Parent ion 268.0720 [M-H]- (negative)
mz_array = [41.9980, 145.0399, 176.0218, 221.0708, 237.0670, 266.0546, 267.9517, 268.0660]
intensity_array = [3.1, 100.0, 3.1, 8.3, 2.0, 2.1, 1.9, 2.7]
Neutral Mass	269.0800
Candidate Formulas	C9H12ClN7O (+0.3 ppm), C9H11F4N3O2 (+2.0 ppm), C14H11N3O3 (-2.8 ppm); 11 CHNOPSFCl formulas within 5 ppm
Formula	C14H11N3O3
Fragments	221.0708 C14H9N2O-; 176.0218 C8H4N2O3-; 145.0399 C8H5N2O-; 41.9980 CNO-
Smiles	O=C1NC(c2ccc([N+](=O)[O-])cc2)Nc2ccccc21
Instrument	Orbitrap ID-X
Collision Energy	20% (normalized)
